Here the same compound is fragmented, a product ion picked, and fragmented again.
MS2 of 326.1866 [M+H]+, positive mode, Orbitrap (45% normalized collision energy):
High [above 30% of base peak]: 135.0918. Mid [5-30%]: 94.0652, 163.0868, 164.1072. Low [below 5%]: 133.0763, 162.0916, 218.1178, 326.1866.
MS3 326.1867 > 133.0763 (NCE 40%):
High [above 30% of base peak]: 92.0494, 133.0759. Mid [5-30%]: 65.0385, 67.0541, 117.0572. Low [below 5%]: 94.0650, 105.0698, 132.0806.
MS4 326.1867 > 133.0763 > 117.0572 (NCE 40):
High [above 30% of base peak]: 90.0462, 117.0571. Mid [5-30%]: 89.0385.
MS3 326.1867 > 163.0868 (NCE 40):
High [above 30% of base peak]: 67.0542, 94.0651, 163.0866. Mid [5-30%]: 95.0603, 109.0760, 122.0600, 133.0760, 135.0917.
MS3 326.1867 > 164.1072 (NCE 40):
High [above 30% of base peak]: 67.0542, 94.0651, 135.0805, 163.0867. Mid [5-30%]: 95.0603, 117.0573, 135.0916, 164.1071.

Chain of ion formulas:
C19H24N3O2+ -(C11H15NO2)-> C8H9N2+ -(H2N)-> C8H7N+
C19H24N3O2+ -(C10H13NO)-> C9H11N2O+
C19H24N3O2+ -(C9H10N2O)-> C10H14NO+
formula: C19H23N3O2
smiles: COc1ccc2c(c1)CCN(C(=O)C1CCc3nc(C)[nH]c3C1)C2
